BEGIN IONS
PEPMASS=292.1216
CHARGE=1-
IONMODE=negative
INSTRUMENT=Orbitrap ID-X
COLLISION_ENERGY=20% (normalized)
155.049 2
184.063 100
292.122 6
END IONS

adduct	[M-H]-
candidate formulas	C13H16FN5O2 (+0.3 ppm), C8H17ClFN9 (+3.2 ppm), C16H15N5O (+4.1 ppm), C12H20FNO6 (+4.8 ppm); 12 CHNOPSFCl formulas within 5 ppm
formula	C16H15N5O
fragments	184.063 C9H6N5-
smiles	o1nc(-c2n[nH]nc2-c2ccccc2)nc1C1CC2(CC2)C1
